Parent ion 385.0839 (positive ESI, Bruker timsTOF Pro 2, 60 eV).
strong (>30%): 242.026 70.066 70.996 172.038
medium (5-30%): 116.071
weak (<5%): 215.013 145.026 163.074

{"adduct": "[M+H]+", "formula": "C17H15F3N2O3S", "groups": "carboxylic acid; amide; benzene ring; pyrrolidine; thiazole; trifluoromethyl", "smiles": "FC(F)(F)c1cccc(-c2nc(CC(=O)N3CCCC3C(=O)O)cs2)c1"}
